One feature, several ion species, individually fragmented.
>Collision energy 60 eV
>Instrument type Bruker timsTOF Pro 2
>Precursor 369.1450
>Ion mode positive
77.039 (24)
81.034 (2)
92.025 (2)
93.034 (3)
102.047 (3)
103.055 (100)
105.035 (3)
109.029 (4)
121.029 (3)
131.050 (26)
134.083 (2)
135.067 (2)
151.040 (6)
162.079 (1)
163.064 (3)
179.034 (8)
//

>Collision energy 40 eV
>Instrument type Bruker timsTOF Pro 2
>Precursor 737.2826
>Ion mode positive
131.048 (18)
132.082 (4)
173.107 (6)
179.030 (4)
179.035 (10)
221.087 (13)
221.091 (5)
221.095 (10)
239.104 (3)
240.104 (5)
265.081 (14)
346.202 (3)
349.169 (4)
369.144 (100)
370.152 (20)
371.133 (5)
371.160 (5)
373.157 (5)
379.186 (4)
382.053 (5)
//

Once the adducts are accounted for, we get 368.1377 from 369.1450 as [M+H]+, 368.1377 from 737.2826 as [2M+H]+.
{"formula": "C20H20N2O5", "fragments": "from the [2M+H]+ precursor, 369.144 C20H21N2O5+, 265.081 C12H13N2O5+, 221.095 C16H13O+, 173.107 C11H13N2+, 131.048 C9H7O+", "smiles": "c1ccc(C2CC(=O)NCCN2C(=O)c2cccc(OCC(=O)O)c2)cc1"}
